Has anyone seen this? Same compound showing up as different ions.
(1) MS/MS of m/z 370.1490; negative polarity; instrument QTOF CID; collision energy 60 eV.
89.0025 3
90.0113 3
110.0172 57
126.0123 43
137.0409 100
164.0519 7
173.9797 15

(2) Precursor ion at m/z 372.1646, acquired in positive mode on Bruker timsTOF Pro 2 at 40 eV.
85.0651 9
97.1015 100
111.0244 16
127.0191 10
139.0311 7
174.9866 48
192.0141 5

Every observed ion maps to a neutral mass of 371.1563 from 370.1490 as [M-H]-, 371.1573 from 372.1646 as [M+H]+.
{"formula": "C18H26FNO4S", "fragments": "from the [M-H]- precursor, 137.0409 C8H6FO-; 110.0172 C6H3FO-; 90.0113 C6H2O-", "smiles": "CC1(C)CCCC1NS(=O)(=O)c1ccc(OC2CCOCC2)c(F)c1"}
